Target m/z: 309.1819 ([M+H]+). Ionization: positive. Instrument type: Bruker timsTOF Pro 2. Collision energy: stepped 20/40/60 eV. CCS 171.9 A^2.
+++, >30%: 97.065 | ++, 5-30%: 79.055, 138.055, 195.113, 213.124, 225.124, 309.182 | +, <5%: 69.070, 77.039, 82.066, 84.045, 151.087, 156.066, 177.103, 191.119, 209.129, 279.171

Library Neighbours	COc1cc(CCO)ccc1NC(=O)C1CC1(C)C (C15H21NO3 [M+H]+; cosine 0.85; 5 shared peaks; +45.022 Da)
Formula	C16H24N2O4
Fragments	195.113 C10H15N2O2+, 138.055 C7H8NO2+, 97.065 C6H9O+
Smiles	CCCc1cc(C(=O)N2CC(C)OC3(CCCOC3)C2)no1
